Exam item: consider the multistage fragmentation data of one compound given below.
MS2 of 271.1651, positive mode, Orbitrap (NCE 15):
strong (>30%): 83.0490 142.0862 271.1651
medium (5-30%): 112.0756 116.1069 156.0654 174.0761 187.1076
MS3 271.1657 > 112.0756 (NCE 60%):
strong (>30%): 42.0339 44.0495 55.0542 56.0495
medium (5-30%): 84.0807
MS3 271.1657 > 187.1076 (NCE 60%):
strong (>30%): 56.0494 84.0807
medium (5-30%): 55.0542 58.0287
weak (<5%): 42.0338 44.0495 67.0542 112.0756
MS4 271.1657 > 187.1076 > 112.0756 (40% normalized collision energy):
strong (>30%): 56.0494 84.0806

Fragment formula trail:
C13H23N2O4+ -(C7H13NO3)-> C6H10NO+
C13H23N2O4+ -(C5H8O)-> C8H15N2O3+ -(C2H5NO2)-> C6H10NO+
Q: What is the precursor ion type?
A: [M+H]+
Q: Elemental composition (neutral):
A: C13H22N2O4
Q: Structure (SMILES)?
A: CN(C(=O)N1CCCC(C(=O)O)C1)C1CCOCC1
